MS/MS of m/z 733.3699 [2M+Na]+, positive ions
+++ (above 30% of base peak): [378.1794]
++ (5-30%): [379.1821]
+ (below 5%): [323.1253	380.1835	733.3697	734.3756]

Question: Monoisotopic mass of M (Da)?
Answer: 355.1896
Question: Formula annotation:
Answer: C20H25N3O3
Question: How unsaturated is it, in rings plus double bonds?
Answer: 10
Question: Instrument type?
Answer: Bruker timsTOF Pro 2
Question: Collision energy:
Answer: stepped 20/40/60 eV
Question: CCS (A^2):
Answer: 268.4
